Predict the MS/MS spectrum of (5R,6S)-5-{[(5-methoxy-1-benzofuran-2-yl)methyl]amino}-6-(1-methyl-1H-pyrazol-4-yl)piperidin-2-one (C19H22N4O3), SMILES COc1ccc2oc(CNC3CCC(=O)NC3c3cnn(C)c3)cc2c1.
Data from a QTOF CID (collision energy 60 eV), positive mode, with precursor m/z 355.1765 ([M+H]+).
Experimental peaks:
79.0533 44
81.0698 39
89.0386 88
90.0472 73
91.0566 36
95.0596 139
95.0863 33
103.0557 34
105.0714 67
118.0420 999
133.0653 34
146.0374 498
161.0609 876
196.0621 44
198.0775 38
223.1028 42
Collision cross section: 180.0
